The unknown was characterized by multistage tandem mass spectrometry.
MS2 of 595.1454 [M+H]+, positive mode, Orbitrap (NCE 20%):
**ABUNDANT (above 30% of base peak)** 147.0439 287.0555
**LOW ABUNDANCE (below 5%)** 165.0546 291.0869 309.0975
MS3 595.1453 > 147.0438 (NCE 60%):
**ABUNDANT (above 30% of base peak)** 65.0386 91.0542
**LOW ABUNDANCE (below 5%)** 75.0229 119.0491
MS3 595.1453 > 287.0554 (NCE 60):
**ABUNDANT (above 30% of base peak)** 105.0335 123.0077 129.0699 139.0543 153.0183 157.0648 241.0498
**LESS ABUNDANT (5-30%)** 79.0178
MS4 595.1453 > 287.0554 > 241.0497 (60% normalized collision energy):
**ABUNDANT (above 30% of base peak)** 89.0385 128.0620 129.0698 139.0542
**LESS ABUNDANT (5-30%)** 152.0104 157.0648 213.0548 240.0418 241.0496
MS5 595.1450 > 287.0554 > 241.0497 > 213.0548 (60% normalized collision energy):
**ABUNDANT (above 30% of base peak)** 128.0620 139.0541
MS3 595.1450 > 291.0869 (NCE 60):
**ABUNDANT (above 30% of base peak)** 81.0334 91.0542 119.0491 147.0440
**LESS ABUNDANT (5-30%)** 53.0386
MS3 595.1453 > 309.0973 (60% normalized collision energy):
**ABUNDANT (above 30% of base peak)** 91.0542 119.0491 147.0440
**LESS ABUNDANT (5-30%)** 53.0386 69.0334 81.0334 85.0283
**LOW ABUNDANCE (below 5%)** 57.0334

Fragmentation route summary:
C30H27O13+ -(C21H20O11)-> C9H7O2+
C30H27O13+ -(C15H16O7)-> C15H11O6+ -(CH2O2)-> C14H9O4+ -(CO)-> C13H9O3+
C30H27O13+ -(C15H12O7)-> C15H15O6+
C30H27O13+ -(C15H10O6)-> C15H17O7+
Molecular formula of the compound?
C30H26O13
What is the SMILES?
O=C(C=Cc1ccc(O)cc1)OCC1OC(Oc2ccc3c(=O)cc(-c4ccc(O)c(O)c4)oc3c2O)C(O)C(O)C1O
